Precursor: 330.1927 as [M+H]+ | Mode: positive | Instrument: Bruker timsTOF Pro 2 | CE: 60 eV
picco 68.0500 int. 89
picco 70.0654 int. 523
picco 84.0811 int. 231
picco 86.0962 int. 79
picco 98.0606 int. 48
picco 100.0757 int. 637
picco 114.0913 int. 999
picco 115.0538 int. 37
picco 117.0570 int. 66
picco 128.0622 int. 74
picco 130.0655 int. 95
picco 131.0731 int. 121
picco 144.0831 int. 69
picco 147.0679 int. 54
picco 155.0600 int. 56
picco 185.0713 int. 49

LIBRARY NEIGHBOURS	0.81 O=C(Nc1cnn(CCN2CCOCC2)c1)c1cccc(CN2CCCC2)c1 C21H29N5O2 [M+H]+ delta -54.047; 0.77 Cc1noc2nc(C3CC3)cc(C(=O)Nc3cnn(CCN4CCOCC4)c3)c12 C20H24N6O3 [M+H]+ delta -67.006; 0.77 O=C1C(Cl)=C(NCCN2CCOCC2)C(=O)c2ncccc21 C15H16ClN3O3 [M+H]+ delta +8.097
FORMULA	C17H23N5O2
DIAGNOSTIC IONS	100.0757 = methylene-morpholinium
SMILES	Cc1cccc(C)c1NC(=O)c1cn(CCN2CCOCC2)nn1
NAME	N-(2,6-dimethylphenyl)-1-[2-(morpholin-4-yl)ethyl]-1H-1,2,3-triazole-4-carboxamide
